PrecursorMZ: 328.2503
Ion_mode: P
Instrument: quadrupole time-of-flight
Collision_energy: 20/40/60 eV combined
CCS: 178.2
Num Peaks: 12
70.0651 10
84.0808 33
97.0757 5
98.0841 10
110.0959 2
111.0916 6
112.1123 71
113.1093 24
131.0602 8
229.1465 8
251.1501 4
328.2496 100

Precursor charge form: [M+H]+. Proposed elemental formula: C19H29N5. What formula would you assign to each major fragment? 113.1093 C6H13N2+, 112.1123 C7H14N+, 84.0808 C5H10N+. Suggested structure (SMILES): CN1CCCC1CCN1CCN(Cc2nc3ccccc3[nH]2)CC1. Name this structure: 2-({4-[2-(1-methylpyrrolidin-2-yl)ethyl]piperazin-1-yl}methyl)-1H-1,3-benzodiazole.
